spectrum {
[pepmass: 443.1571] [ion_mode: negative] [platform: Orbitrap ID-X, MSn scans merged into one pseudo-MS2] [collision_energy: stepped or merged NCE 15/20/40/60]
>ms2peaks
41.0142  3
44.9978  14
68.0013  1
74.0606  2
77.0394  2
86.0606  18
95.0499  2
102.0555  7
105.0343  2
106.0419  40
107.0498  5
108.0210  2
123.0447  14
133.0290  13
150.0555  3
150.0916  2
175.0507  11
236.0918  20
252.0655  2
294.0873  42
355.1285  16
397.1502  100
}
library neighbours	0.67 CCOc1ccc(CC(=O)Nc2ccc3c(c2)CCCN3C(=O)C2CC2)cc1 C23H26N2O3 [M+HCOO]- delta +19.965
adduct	[M+HCOO]-
formula	C20H22N4O5
precursor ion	C21H23N4O7-
neutral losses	CH2O2 (formic acid from the adduct) to 397.1502
class	Phenylpropanoids and polyketides / Depsides and depsidones
smiles	N(=C(N)N)c1ccc(C(=O)Oc2ccc(CC(=O)OCC(=O)N(C)C)cc2)cc1
name	Camostat Mesilate
